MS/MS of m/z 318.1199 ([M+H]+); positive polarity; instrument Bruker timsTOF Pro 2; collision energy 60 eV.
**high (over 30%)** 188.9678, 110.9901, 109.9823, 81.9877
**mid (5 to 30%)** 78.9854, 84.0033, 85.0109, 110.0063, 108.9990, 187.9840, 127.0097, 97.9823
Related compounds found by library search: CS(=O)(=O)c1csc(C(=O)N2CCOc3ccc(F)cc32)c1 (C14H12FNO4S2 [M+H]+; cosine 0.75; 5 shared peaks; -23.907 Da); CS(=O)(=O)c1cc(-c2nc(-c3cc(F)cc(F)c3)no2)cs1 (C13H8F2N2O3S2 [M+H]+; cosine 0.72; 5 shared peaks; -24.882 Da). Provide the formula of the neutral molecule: C14H23NO3S2. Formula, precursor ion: C14H24NO3S2+. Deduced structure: CCC(C)N(C(=O)c1cc(S(C)(=O)=O)cs1)C(C)CC.
